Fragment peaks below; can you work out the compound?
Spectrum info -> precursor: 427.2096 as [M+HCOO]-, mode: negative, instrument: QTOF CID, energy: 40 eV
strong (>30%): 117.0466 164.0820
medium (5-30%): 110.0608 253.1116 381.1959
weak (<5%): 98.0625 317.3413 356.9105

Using [M+HCOO]-, the arithmetic 427.2096 - 44.9982 gives 382.2114 Da for M.
formula_candidates=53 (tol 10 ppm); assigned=C20H26N6O2; error=-0.9 ppm; rdbe=11
Main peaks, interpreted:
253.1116 C14H13N4O-, loss of C7H14N2O3
164.0820 C8H10N3O-, loss of C13H17N3O3
117.0466 C7H5N2-, loss of C14H22N4O4
110.0608 C6H8NO-, loss of C15H19N5O3
Substructures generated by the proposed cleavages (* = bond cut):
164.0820 *Cc1noc(C2CCCN(*)C2)n1
117.0466 *n1cnc2ccccc21
110.0608 *C(=O)N1CCCC(*)C1
Best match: CC(C)CNC(=O)N1CCCC(c2nc(Cn3cnc4ccccc43)no2)C1 [C20H26N6O2]
Heads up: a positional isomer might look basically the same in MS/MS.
